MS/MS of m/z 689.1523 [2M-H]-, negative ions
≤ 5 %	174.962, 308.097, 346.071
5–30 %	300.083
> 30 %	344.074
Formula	C15H20ClNO4S
Fragments	344.074 C15H19ClNO4S-, 300.083 C14H19ClNO2S-
Smiles	O=C(O)CCCC1CCCCN1S(=O)(=O)c1ccc(Cl)cc1
Instrument	Bruker timsTOF Pro 2
Collision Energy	40 eV
Ccs	243.3
